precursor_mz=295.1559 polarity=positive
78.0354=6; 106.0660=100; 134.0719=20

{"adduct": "[M+H]+", "formula": "C17H18N4O", "rdbe": "11", "smiles": "CCC(=O)Nc1nc2ccccc2n1CCc1ccccn1", "instrument": "Bruker timsTOF Pro 2", "collision_energy": "40 eV", "ccs": "167.2"}
